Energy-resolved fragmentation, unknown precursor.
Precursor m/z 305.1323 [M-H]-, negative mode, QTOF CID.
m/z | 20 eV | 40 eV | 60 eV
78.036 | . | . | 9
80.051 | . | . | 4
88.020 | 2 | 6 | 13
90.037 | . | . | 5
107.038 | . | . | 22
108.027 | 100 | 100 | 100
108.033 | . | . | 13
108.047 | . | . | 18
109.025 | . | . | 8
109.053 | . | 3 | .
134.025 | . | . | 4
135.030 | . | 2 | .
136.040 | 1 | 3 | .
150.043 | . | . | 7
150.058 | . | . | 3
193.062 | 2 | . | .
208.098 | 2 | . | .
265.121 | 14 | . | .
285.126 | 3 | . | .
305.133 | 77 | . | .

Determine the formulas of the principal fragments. 265.121 C13H17N2O4-; 108.027 C3H4F2NO-; 107.038 C6H5NO-; 88.020 C3H3FNO-
What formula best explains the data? C13H20F2N2O4
Which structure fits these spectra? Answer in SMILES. CNC(=O)C(F)(F)C1(O)CCN(C(=O)OCC2CC2)CC1
Give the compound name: cyclopropylmethyl 4-[difluoro(methylcarbamoyl)methyl]-4-hydroxypiperidine-1-carboxylate
